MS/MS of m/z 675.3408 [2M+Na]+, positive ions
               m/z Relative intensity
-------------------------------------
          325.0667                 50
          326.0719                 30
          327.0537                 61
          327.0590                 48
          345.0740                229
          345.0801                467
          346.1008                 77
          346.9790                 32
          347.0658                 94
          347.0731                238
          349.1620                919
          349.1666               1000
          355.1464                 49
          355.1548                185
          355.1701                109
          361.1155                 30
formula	C18H22N4O2
instrument	Bruker timsTOF Pro 2
collision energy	40 eV
ccs	251.2
